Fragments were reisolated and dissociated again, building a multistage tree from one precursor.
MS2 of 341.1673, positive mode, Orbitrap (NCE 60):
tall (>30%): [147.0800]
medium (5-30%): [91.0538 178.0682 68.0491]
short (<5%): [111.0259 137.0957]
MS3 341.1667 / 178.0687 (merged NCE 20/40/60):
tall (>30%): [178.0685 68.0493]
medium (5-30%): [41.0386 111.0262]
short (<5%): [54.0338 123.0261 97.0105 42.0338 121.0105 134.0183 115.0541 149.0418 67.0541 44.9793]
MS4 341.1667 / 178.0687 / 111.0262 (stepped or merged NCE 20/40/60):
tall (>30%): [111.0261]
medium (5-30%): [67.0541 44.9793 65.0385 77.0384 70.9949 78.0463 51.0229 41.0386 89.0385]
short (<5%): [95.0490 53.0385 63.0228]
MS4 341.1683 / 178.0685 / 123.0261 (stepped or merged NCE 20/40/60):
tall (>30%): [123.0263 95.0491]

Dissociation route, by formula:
C20H25N2OS+, minus C10H13NO gives C10H12NS+, minus C4H5N gives C6H7S+
C20H25N2OS+, minus C10H13NO gives C10H12NS+, minus C3H5N gives C7H7S+
1. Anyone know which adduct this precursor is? [M+H]+
2. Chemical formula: C20H24N2OS
3. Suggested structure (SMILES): CCCc1ccc(C(=O)N2CC(N3CCc4sccc4C3)C2)cc1
